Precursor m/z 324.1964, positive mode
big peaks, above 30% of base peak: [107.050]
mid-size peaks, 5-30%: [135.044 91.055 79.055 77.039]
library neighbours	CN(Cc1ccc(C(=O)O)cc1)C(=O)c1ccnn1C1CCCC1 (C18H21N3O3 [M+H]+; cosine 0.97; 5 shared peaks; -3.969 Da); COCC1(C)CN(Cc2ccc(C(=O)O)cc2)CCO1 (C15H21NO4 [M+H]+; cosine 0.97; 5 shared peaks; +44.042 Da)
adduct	[M+H]+
candidate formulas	C21H25NO2 (+1.8 ppm), C11H26FN7OS (-3.8 ppm), C15H27F2NO4 (-5.2 ppm); 22 CHNOPSFCl formulas within 10 ppm
formula	C21H25NO2
smiles	CCC1CN(Cc2ccc(C(=O)O)cc2)CCC1c1ccccc1
instrument	Bruker timsTOF Pro 2
collision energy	60 eV
ccs	185.6
